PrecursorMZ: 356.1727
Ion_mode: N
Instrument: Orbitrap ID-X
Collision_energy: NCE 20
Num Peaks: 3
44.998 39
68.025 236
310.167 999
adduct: [M+HCOO]-
formula: C17H21N5O
neutral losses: CH2O2 (formic acid from the adduct) to 310.167
smiles: CC(C)C(Cn1ccnn1)NC(=O)Cn1ccc2ccccc21
